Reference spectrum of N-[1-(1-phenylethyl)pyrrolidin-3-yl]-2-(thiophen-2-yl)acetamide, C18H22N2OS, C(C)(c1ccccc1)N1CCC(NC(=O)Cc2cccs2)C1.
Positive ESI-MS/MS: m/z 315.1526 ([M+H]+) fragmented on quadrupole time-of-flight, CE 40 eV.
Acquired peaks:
70.065:16[C4H8N+] 77.039:6[C6H5+] 79.054:7[C6H7+] 87.092:14[C4H11N2+] 97.011:9[C5H5S+] 103.054:7[C8H7+] 105.070:100[C8H9+] 211.091:10[C10H15N2OS+]
CCS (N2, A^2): 177.3
